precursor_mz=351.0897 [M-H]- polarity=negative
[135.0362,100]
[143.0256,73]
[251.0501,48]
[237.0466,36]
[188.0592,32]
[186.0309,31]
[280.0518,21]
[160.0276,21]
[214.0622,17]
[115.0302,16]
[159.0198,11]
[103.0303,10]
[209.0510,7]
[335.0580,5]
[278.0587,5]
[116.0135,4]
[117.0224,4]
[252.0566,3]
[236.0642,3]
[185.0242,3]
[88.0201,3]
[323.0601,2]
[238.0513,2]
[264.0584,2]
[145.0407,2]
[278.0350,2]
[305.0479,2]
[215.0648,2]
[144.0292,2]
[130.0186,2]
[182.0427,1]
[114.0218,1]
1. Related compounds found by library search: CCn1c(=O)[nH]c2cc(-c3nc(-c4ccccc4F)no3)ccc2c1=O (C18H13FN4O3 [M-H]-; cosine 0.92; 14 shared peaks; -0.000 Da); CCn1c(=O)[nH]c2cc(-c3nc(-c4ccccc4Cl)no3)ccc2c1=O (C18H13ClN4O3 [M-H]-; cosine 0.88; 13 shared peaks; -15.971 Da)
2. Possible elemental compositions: C18H13FN4O3 (-0.5 ppm), C18H16N4O2S (-6.9 ppm), C11H21F4N2O2PS (-7.9 ppm), C11H16N10S2 (-8.8 ppm); 108 CHNOPSFCl formulas within 10 ppm
3. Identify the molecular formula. C18H13FN4O3
4. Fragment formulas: 335.0580 C17H8FN4O3-; 188.0592 C10H8N2O2-; 160.0276 C8H4N2O2-; 159.0198 C8H3N2O2-; 143.0256 C8H3N2O-; 135.0362 C7H4FN2-; 115.0302 C7H3N2-
5. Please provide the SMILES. CCn1c(=O)[nH]c2cc(-c3nc(-c4ccc(F)cc4)no3)ccc2c1=O
6. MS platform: Bruker timsTOF Pro 2
7. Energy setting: 60 eV
8. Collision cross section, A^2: 184.4
